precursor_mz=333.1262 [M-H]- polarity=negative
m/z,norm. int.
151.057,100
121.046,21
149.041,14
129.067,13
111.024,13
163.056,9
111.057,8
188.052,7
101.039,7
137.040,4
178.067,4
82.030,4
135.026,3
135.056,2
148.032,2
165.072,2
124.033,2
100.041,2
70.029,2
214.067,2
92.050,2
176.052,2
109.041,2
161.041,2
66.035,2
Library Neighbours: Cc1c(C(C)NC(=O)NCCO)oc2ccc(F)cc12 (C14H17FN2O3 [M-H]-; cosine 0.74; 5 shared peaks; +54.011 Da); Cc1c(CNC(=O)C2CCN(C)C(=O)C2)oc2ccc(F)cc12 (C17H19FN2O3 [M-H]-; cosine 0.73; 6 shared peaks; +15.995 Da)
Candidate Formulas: C17H19FN2O4 (+1.8 ppm), C13H18N8OS (+3.1 ppm), C15H24FO5P (-3.2 ppm), C17H19F5O (-6.4 ppm); 64 CHNOPSFCl formulas within 10 ppm
Formula: C17H19FN2O4
Smiles: CC(=O)N1CC(O)CC1C(=O)NCc1oc2ccc(F)cc2c1C
Instrument: Bruker timsTOF Pro 2
Collision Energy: 60 eV
Ccs: 179.6
